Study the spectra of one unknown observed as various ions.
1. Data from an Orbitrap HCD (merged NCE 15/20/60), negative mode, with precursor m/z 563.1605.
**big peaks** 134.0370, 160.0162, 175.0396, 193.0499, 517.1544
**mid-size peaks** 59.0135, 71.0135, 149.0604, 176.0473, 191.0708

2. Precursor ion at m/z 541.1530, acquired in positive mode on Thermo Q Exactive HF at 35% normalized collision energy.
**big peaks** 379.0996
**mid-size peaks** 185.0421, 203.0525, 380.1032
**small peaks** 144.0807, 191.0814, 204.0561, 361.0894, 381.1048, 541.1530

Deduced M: 518.1623 from 563.1605 as [M+HCOO]-, 518.1638 from 541.1530 as [M+Na]+.
Molecular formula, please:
C22H30O14
Major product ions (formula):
from the [M+Na]+ precursor, 379.0996 C16H20NaO9+; 203.0525 C6H12NaO6+; 185.0421 C6H10NaO5+
Classification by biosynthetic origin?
Shikimates and Phenylpropanoids / Phenylpropanoids (C6-C3)
Proposed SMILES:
COc1cc(C=CC(=O)OCC2OC(OC3(CO)OC(CO)C(O)C3O)C(O)C(O)C2O)ccc1O
Which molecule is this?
Arillatose B
